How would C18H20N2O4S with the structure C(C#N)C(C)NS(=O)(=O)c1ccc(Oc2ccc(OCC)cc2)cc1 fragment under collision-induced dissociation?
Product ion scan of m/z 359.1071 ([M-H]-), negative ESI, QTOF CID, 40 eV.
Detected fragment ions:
198.069 : 100, 289.041 : 58, 318.082 : 55, 263.027 : 44, 197.060 : 28, 292.065 : 21, 213.092 : 15, 181.020 : 10, 277.055 : 9, 155.004 : 6, 108.022 : 5, 133.053 : 5, 169.066 : 4, 92.028 : 4, 63.962 : 3, 199.063 : 3, 184.052 : 3, 106.042 : 3, 225.083 : 2.
CCS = 195.3
